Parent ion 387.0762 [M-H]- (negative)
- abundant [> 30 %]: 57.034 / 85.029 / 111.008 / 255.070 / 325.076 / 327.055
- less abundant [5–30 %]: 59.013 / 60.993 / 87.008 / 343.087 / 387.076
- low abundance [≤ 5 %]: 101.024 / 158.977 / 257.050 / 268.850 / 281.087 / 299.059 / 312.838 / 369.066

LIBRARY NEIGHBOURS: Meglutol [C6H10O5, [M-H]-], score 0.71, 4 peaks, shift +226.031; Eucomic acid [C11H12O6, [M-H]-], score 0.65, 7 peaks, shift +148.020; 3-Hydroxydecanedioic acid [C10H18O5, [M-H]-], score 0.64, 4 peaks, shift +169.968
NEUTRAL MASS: 388.0844
FORMULA: C18H22Cl2O5
DIAGNOSTIC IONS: 59.013 = acetate or sugar cross-ring ion
SMILES: Clc1cc(Cl)ccc1CCCCCCC1CC(O)(CC(=O)O)C(=O)O1
INSTRUMENT: Orbitrap ID-X
COLLISION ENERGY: NCE 30%
